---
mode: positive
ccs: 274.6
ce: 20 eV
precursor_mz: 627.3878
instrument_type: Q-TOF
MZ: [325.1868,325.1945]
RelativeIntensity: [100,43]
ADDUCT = [2M+Na]+
FORMULA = C18H26N2O2
PRECURSOR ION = C36H52N4NaO4+
